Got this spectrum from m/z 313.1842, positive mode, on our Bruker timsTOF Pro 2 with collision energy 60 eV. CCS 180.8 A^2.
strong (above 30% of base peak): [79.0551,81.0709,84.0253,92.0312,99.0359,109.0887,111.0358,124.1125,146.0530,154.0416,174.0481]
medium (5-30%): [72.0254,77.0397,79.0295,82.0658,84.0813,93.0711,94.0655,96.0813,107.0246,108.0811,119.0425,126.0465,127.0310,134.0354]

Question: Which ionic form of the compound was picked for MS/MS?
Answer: [M+H]+
Question: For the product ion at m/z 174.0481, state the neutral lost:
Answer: C9H17N
Question: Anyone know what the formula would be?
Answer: C15H22F2N4O
Question: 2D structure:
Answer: CC(C)(C)C1=CCN(C(=O)Nc2cnn(CC(F)F)c2)CC1
